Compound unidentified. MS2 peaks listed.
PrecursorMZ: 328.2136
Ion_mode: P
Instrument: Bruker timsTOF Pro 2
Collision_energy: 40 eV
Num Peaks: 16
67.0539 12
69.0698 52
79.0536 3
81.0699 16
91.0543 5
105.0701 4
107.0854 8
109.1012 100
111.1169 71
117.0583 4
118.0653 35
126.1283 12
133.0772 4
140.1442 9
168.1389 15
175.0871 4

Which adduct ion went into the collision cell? [M+H]+. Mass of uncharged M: 327.2059. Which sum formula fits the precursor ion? C18H26N5O+. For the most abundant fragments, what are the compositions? 168.1389 C10H18NO+; 126.1283 C8H16N+; 118.0653 C8H8N+; 111.1169 C8H15+; 109.1012 C8H13+; 81.0699 C6H9+; 69.0698 C5H9+; 67.0539 C5H7+. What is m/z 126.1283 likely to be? C8H16N+. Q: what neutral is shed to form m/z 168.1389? C8H8N4. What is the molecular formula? C18H25N5O. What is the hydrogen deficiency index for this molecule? 9. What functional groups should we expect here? amide; benzene ring. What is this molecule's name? N-(2,3-dimethylcyclohexyl)-2-[5-(2-methylphenyl)-2H-1,2,3,4-tetrazol-2-yl]acetamide. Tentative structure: Cc1ccccc1-c1nnn(CC(=O)NC2CCCC(C)C2C)n1.
